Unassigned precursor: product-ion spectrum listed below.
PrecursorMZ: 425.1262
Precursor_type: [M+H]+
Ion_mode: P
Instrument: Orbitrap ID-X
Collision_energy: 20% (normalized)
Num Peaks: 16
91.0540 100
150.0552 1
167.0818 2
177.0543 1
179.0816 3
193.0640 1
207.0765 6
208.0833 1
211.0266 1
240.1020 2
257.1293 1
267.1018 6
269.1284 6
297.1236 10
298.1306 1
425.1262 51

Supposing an [M+H]+ ion, M works out to 425.1262 - 1.0073 = 424.1189 Da.
Accurate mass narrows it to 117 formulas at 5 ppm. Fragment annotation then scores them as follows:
C23H21ClN2O4 -0.1 ppm, 100%
C22H21N2O5P +0.3 ppm, 100%
C12H19F3N10S2 +0.4 ppm, 100%
C18H18F2N4O6 -1.2 ppm, 100%
Coverage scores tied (C23H21ClN2O4, C22H21N2O5P); formula set to C23H21ClN2O4 (-0.1 ppm, RDBE 14).
Peak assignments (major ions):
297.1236 C17H17N2O3+, loss of C6H5ClO
269.1284 C16H17N2O2+, loss of C7H5ClO2
207.0765 C10H11N2O3+, loss of C13H11ClO
179.0816 C9H11N2O2+, loss of C14H11ClO2
91.0540 C7H7+, loss of C16H15ClN2O4; benzyl/tropylium
Bond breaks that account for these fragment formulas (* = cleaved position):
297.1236 *CC(=O)NN=Cc1cccc(OC)c1OCc1ccccc1
269.1284 *CC(=O)NN=Cc1cccc(*)c1OCc1ccccc1
179.0816 *COc1c(C=NN*)cccc1OC
91.0540 *Cc1ccccc1
The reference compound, COc1cccc(C=NNC(=O)COc2ccc(Cl)cc2)c1OCc1ccccc1, has the formula C23H21ClN2O4.
